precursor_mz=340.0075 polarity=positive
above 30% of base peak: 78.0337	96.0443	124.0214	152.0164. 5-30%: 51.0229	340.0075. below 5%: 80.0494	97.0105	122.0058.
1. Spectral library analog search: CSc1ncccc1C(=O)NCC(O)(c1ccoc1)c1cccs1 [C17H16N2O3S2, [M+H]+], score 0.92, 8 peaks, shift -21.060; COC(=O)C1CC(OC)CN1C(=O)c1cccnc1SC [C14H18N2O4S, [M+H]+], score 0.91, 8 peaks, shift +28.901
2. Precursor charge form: [M+H]+
3. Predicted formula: C14H11Cl2N3OS
4. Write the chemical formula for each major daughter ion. 152.0164 C7H6NOS+; 124.0214 C6H6NS+; 78.0337 C5H4N+
5. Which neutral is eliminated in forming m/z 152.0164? C7H6Cl2N2
6. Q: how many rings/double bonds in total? 10
7. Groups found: amide, thioether, benzene ring, pyridine, aryl chloride
8. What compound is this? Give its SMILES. O=C(CSc1ccccn1)NN=Cc1ccc(Cl)c(Cl)c1
9. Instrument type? Orbitrap ID-X, MSn scans merged into one pseudo-MS2
10. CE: merged NCE 15/20/40/60
